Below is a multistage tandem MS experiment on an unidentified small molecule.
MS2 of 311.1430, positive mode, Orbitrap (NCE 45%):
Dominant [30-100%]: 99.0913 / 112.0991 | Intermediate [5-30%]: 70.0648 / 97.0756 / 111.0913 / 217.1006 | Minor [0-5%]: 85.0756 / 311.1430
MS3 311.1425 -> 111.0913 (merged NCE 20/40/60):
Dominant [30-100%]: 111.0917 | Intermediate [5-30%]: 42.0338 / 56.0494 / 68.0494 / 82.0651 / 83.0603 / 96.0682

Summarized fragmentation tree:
C15H23N2O3S+ -(C9H12O3S)-> C6H11N2+
Question: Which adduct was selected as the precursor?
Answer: [M+H]+
Question: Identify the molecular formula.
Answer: C15H22N2O3S
Question: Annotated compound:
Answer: 1-(cyclopropanesulfonyl)-4-(2-phenoxyethyl)piperazine
Question: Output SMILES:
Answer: C1CN(CCOc2ccccc2)CCN1S(=O)(=O)C1CC1
